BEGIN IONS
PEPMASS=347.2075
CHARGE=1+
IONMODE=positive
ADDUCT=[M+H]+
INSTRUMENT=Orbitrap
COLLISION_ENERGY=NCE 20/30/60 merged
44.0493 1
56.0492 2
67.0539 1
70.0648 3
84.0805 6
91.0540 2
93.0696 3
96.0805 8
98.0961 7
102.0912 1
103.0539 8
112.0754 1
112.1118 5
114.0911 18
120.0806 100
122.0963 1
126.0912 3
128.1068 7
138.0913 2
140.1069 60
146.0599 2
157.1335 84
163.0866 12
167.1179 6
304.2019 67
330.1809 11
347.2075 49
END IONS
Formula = C18H26N4O3
Smiles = NC(=O)NC(Cc1ccccc1)C(=O)NCC1CN2CCCC2CO1
